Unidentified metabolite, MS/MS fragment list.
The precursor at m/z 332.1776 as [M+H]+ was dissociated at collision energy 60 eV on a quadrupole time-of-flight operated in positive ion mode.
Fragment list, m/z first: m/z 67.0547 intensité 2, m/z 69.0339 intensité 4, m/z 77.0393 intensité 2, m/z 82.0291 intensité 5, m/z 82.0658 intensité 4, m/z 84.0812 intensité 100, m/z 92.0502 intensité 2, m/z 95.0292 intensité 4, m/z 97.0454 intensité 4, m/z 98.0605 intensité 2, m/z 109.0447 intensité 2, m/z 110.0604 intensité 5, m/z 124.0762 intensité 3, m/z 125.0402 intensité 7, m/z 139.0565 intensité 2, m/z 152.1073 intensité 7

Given [M+H]+, one obtains M = 332.1776 - 1.0073 = 331.1703 Da.
Accurate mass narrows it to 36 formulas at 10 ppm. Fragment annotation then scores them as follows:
C15H23F2N3O3 -1.3 ppm, 100%
C18H22FN3O2 +2.2 ppm, 100%
C13H23ClFN7 +4.8 ppm, 100%
C11H19F2N9O +6.8 ppm, 100%
Both C18H22FN3O2 and C15H23F2N3O3 account for the product ions equally. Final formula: C18H22FN3O2 (+2.2 ppm, RDBE 9).
Main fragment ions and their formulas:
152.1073 C9H14NO+, loss of C9H9FN2O
125.0402 C7H6FO+, loss of C11H17N3O
110.0604 C6H8NO+, loss of C12H15FN2O
97.0454 C6H6F+, loss of C12H17N3O2
95.0292 C6H4F+, loss of C12H19N3O2
84.0812 C5H10N+, loss of C13H13FN2O2; tetrahydropyridinium (piperidine type)
82.0658 C5H8N+, loss of C13H15FN2O2
82.0291 C4H4NO+, loss of C14H19FN2O
69.0339 C4H5O+, loss of C14H18FN3O
Matched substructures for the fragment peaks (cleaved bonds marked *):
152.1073 *CCCC(=O)N1CCCC(*)C1
125.0402 *COc1ccccc1F
110.0604 *C(=O)N1CCCC(*)C1
97.0454 *c1ccccc1F
Structure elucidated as O=C(CCCOc1ccccc1F)N1CCCC(n2cccn2)C1; its formula is C18H22FN3O2.
